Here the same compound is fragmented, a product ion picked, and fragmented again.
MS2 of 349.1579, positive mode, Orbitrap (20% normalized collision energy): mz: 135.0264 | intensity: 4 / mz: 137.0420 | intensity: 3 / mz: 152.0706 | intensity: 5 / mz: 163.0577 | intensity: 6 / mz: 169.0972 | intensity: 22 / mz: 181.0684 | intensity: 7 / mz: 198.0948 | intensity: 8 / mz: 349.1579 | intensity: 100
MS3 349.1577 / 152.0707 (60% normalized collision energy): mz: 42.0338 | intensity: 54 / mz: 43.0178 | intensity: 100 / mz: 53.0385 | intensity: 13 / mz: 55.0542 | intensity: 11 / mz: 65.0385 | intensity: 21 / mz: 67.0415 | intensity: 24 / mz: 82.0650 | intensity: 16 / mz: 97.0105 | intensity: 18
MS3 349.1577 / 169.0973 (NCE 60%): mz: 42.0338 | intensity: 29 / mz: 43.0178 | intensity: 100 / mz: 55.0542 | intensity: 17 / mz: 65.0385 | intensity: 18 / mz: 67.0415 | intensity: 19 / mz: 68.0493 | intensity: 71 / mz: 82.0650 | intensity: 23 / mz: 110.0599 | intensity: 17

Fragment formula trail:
C18H25N2O3S+, minus C10H15NOS gives C8H10NO2+
C18H25N2O3S+, minus C10H12OS gives C8H13N2O2+
{"adduct": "[M+H]+", "formula": "C18H24N2O3S", "smiles": "Cc1noc(C)c1CCC(=O)NCC1(c2ccsc2)CCOCC1"}
